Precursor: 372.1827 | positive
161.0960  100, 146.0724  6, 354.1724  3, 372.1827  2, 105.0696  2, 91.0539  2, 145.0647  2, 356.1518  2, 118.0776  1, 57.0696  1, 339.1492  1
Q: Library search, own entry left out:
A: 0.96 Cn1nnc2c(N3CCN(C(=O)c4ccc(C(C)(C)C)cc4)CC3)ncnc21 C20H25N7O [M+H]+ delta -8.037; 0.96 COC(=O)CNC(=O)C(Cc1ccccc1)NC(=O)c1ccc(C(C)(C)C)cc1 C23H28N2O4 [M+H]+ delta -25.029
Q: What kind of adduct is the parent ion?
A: [M+H]+
Q: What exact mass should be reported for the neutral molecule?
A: 371.1746
Q: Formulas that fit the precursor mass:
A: C11H23F6N5O2 (-0.5 ppm), C11H26FN7O4S (+0.9 ppm), C22H21N5O (+2.2 ppm), C16H31F2NO2S2 (-2.7 ppm); 27 CHNOPSFCl formulas within 5 ppm
Q: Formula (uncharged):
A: C22H21N5O
Q: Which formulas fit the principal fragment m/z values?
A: 354.1724 C22H20N5+, 161.0960 C11H13O+, 146.0724 C10H10O+
Q: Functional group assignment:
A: amide; benzene ring
Q: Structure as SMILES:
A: CC(C)(C)c1ccc(C(=O)Nc2cccc(-c3ccc4nncn4n3)c2)cc1
Q: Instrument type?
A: Orbitrap ID-X
Q: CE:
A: 60% (normalized)
